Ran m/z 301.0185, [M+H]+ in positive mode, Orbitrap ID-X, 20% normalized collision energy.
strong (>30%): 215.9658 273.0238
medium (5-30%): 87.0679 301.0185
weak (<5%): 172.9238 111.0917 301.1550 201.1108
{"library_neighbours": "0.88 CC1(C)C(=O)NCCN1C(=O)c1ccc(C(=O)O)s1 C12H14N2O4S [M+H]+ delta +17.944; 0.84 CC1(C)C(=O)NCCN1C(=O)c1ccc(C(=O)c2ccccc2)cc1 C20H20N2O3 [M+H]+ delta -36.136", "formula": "C11H13BrN2O3", "smiles": "CCC1C(=O)NCCN1C(=O)c1ccc(Br)o1"}
